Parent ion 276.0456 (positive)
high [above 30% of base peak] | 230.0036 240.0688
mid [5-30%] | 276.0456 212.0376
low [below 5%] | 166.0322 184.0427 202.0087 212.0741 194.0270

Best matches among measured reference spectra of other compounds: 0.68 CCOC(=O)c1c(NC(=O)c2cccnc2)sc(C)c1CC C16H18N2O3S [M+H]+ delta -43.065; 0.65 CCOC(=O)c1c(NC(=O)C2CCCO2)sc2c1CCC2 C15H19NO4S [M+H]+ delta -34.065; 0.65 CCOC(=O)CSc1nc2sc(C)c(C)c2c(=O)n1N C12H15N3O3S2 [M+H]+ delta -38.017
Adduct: [M+H]+
Neutral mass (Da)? 275.0383
Assigned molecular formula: C11H14ClNO3S
What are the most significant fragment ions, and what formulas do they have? 240.0688 C11H14NO3S+; 230.0036 C9H9ClNO2S+; 212.0376 C9H10NO3S+
Count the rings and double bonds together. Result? 5
Groups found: ester, thiazole
In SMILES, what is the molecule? CCOC(=O)C(=C(O)C(C)Cl)c1nc(C)cs1
Which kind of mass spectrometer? Orbitrap ID-X
Collision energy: 15% (normalized)
